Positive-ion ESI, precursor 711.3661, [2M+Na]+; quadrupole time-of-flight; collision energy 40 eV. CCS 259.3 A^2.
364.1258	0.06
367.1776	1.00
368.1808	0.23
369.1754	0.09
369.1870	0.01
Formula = C15H28N4O3S
Fragments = 367.1776 C15H28N4NaO3S+
